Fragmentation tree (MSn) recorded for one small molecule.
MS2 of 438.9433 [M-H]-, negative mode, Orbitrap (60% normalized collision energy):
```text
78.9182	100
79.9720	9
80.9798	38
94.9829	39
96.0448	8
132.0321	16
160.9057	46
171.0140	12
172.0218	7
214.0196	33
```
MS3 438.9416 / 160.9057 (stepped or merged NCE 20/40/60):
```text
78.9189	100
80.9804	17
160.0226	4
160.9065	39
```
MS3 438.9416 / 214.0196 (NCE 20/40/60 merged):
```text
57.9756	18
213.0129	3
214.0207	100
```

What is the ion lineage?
C16H12BrN2O4S2-, minus C12H10N2O4S gives C4H2BrS-
{"formula": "C16H13BrN2O4S2", "smiles": "N(c1ccccc1C(=O)NCc1ccco1)S(=O)(=O)c1ccc(Br)s1", "name": "2-[(5-bromo-2-thiophenyl)sulfonylamino]-N-(2-furanylmethyl)benzamide"}
